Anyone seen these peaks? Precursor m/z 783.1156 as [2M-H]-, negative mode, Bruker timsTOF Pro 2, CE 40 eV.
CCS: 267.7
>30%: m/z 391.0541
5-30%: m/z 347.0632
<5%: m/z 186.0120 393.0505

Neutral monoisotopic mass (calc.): 392.0609. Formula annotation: C15H18ClFN2O5S. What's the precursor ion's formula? C30H35Cl2F2N4O10S2-.
